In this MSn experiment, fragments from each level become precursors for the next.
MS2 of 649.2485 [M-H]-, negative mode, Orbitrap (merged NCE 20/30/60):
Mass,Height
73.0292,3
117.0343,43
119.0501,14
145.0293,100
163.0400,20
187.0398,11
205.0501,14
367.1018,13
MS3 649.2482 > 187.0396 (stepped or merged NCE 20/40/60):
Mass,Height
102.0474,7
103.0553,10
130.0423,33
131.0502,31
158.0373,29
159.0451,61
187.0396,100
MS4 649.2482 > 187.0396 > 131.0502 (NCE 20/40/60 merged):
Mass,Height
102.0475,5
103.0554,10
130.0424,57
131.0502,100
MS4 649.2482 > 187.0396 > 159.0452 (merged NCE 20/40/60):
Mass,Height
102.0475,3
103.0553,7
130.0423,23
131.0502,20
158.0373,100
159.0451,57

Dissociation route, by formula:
C32H41O14- -(C21H34O11)-> C11H7O3- -(C2O2)-> C9H7O-
C32H41O14- -(C21H34O11)-> C11H7O3- -(CO)-> C10H7O2-
FORMULA	C32H42O14
CLASS	Lipids and lipid-like molecules > Prenol lipids > Terpene glycosides
SMILES	CC(=O)OCC1(O)CCC2C(COC3OC(CO)C(O)C(O)C3OC(=O)C=Cc3ccc(O)cc3)=COC(OC(=O)CC(C)C)C21
